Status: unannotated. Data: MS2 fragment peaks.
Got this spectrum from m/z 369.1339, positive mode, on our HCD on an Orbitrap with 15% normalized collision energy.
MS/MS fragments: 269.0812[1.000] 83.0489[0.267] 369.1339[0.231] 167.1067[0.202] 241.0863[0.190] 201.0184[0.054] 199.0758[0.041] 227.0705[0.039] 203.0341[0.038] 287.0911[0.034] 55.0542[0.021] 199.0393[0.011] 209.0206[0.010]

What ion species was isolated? [M+H-H2O]+
Can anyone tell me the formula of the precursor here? C21H21O6+
Which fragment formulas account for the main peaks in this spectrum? 287.0911 C16H15O5+; 269.0812 C16H13O4+; 241.0863 C15H13O3+; 227.0705 C14H11O3+; 203.0341 C11H7O4+; 201.0184 C11H5O4+; 167.1067 C10H15O2+; 83.0489 C5H7O+
So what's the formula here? C21H22O7
Deduced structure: CC=C(C)C(=O)OC(COc1c2occc2cc2ccc(=O)oc12)C(C)(C)O
Compound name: Tomasin
